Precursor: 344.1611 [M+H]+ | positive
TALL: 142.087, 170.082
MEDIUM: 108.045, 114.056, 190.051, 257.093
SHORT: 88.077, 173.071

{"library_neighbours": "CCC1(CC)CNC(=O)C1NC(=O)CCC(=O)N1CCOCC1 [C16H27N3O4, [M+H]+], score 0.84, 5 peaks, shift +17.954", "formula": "C18H21N3O4", "fragments": "257.093 C14H13N2O3+, 170.082 C8H12NO3+, 142.087 C7H12NO2+, 114.056 C5H8NO2+, 108.045 C6H6NO+", "smiles": "O=C(CCC(=O)N1CCOCC1)Nc1ccc2oc(C3CC3)nc2c1", "name": "N-(2-cyclopropyl-1,3-benzoxazol-5-yl)-4-(morpholin-4-yl)-4-oxobutanamide", "instrument": "Bruker timsTOF Pro 2", "collision_energy": "40 eV", "ccs": "191.9"}
